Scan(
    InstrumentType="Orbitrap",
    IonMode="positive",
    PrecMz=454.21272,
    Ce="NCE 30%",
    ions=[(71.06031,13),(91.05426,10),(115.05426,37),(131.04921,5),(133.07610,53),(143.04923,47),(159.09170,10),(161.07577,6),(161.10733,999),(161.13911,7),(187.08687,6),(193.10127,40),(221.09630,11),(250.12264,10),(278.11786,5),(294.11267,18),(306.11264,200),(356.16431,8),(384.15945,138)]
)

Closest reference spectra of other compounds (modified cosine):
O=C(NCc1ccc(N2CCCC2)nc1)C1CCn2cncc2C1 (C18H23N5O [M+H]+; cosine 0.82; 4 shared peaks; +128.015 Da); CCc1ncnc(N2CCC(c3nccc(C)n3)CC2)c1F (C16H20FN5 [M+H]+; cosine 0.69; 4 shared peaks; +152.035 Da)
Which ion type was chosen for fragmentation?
[M+H]+
So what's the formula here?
C28H27N3O3
Total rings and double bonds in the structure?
17
Report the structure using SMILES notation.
CCOc1ccc(N2C(=O)C3C(c4ccccc4)N4CCCN4C3(c3ccccc3)C2=O)cc1
